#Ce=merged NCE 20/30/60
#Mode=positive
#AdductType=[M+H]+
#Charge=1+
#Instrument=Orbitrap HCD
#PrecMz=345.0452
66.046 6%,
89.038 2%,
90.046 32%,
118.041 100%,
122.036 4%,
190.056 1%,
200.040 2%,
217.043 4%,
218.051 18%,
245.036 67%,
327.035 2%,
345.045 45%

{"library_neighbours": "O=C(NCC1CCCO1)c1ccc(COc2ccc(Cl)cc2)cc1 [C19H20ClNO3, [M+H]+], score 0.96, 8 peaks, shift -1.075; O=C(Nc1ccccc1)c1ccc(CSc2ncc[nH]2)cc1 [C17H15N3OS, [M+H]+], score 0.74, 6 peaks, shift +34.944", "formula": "C17H13ClN2O2S", "smiles": "O=C(Nc1nccs1)c1ccc(COc2ccc(Cl)cc2)cc1"}
